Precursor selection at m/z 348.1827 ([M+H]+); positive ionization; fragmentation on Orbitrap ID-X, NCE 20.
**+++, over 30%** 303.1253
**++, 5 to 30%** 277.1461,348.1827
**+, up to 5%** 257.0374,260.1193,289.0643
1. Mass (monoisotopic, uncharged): 347.1758
2. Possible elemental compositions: C9H26FN7O4S (+0.9 ppm), C17H22FN5O2 (-0.9 ppm), C12H22F5N5O (+2.8 ppm), C19H26ClN3O (-2.9 ppm); 20 CHNOPSFCl formulas within 5 ppm
3. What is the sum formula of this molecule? C17H22FN5O2
4. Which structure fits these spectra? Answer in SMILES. CCNC(=O)N1CCC(Cc2n[nH]c(=O)n2-c2ccccc2F)CC1
